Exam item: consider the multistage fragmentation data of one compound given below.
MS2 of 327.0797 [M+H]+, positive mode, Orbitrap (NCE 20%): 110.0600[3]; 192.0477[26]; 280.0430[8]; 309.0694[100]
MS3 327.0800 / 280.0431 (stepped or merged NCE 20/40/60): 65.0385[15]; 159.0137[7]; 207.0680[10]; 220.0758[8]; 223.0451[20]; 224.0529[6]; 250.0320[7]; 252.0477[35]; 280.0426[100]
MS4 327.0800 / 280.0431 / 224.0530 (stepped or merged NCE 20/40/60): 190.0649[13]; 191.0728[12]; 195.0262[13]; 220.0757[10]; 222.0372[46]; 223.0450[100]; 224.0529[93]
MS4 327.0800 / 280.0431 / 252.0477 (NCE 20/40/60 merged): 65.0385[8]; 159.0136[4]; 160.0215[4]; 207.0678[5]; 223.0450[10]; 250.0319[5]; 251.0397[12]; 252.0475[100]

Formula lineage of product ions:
C17H15N2O3S+, minus CH5NO gives C16H10NO2S+, minus C2O2 gives C14H10NS+
C17H15N2O3S+, minus CH5NO gives C16H10NO2S+, minus CO gives C15H10NOS+
From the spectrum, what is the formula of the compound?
C17H14N2O3S
Give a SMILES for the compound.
OC(CNc1nc2ccccc2o1)c1ccc(-c2ccco2)s1
